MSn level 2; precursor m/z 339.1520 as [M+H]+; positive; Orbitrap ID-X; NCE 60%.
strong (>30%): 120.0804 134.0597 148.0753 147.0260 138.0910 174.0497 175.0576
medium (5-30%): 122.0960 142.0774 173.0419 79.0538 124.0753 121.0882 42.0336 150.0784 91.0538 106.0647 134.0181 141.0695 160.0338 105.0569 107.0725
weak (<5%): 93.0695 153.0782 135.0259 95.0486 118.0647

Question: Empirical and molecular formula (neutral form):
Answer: C20H22N2OS
Question: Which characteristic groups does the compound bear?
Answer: amide, aniline nitrogen, benzene ring, thiophene
Question: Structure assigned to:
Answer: N-[1-(1-Benzothiophen-3-yl)propan-2-yl]-3-(dimethylamino)benzamide
Question: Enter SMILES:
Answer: N(C)(C)c1cccc(C(=O)NC(C)Cc2csc3ccccc23)c1
